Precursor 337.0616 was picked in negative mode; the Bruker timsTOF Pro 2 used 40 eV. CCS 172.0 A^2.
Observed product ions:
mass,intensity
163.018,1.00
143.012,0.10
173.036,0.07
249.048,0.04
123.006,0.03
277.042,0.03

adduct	[M-H]-
formula	C16H10F4N2O2
smiles	Cc1nc2ccc(NC(=O)c3ccc(F)cc3C(F)(F)F)cc2o1
